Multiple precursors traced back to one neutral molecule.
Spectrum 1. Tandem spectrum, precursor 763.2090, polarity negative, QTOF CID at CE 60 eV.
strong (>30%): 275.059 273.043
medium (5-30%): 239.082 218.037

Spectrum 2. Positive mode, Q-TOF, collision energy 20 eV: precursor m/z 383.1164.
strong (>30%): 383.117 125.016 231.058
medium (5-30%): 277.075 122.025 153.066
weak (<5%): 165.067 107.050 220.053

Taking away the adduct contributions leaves 382.1081 from 763.2090 as [2M-H]-; 382.1091 from 383.1164 as [M+H]+.
formula	C21H19ClN2O3
fragments	from the [M+H]+ precursor, 277.075 C14H14ClN2O2+, 165.067 C8H9N2O2+, 153.066 C7H9N2O2+, 125.016 C7H6Cl+, 122.025 C6H4NO2+
smiles	CN(Cc1ccc(O)cc1)C(=O)c1ccc(=O)n(Cc2ccccc2Cl)c1
